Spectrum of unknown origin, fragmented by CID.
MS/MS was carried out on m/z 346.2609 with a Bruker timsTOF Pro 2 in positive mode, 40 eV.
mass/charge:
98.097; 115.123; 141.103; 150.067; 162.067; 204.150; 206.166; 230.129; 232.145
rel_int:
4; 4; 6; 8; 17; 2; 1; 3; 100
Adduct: [M+H]+
Formula: C19H31N5O
Smiles: Cc1cc(NC(=O)NCC2CCCNC2)cnc1N1CCCCC1C
Name: 3-[5-methyl-6-(2-methylpiperidin-1-yl)pyridin-3-yl]-1-[(piperidin-3-yl)methyl]urea
